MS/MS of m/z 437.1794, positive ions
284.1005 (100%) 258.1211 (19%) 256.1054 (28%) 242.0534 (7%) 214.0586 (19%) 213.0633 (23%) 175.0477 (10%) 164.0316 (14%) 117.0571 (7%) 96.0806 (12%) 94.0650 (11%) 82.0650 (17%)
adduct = [M+H]+
candidate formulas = C21H23F3N4O3 (-0.2 ppm), C11H30ClFN10OS2 (+0.7 ppm), C16H27ClF2N8S (-3.4 ppm); 99 CHNOPSFCl formulas within 5 ppm
formula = C21H23F3N4O3
fragments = 284.1005 C13H13F3N3O+; 256.1054 C12H13F3N3+; 213.0633 C10H8F3N2+
smiles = N1(C(=O)Nc2cccc(OC)c2OC)CCC2CN(c3ccc(C(F)(F)F)cn3)CC21
name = N-(2,3-dimethoxyphenyl)-5-[5-(trifluoromethyl)pyridin-2-yl]-octahydropyrrolo[3,4-b]pyrrole-1-carboxamide
instrument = Orbitrap ID-X, MSn scans merged into one pseudo-MS2
collision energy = stepped or merged NCE 20/30/40/60
